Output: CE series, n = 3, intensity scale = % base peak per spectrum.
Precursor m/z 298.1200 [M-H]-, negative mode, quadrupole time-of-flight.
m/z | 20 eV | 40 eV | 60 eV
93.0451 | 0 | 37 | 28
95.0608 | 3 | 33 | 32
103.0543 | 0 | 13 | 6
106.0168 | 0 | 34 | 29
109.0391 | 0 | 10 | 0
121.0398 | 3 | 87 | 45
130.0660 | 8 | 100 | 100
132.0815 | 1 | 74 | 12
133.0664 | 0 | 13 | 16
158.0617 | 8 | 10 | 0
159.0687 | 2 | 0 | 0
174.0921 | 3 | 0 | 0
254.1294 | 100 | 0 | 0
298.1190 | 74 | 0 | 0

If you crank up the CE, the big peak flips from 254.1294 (C15H16N3O-) to 130.0660 (C9H8N-).
fragments	254.1294 C15H16N3O-; 133.0664 C9H9O-; 132.0815 C9H10N-; 130.0660 C9H8N-; 121.0398 C6H5N2O-; 106.0168 C5H2N2O-; 103.0543 C8H7-; 95.0608 C5H7N2-
formula	C16H17N3O3
smiles	Cn1cc(CC(=O)N2CCc3c(cccc3C(=O)O)C2)cn1
